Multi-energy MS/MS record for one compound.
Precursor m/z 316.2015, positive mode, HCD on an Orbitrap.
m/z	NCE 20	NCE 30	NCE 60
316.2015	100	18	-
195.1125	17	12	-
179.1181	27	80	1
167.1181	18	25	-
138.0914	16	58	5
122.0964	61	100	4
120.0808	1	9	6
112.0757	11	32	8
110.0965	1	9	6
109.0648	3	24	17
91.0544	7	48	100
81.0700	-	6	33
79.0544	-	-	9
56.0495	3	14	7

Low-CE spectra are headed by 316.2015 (C18H26N3O2+); high-CE spectra are headed by 91.0544 (C7H7+).
{"adduct": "[M+H]+", "formula": "C18H25N3O2", "smiles": "CN(Cc1ccccc1)C(=O)CNC(=O)C1CC12CCNCC2"}
